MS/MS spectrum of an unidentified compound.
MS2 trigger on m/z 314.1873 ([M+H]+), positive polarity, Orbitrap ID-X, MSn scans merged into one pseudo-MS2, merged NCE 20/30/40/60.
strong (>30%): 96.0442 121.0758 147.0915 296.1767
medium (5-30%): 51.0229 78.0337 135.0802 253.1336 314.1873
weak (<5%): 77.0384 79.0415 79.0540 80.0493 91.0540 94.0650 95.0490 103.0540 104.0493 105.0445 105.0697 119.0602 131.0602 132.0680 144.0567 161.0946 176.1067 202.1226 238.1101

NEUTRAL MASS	313.1790
PRECURSOR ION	C18H24N3O2+
FRAGMENTS	296.1767 C18H22N3O+; 253.1336 C16H17N2O+; 147.0915 C9H11N2+; 135.0802 C9H11O+; 121.0758 C7H9N2+; 94.0650 C6H8N+; 78.0337 C5H4N+; 51.0229 C4H3+
NEUTRAL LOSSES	H2O (water) to 296.1767
FORMULA	C18H23N3O2
RDBE	9
GROUPS	alcohol; methoxy; tertiary amine; benzene ring; pyridine; piperazine
NAME	1-(4-METHOXYPHENYL)-2-[4-(PYRIDIN-2-YL)PIPERAZIN-1-YL]ETHAN-1-OL
SMILES	COc1ccc(C(O)CN2CCN(c3ccccn3)CC2)cc1
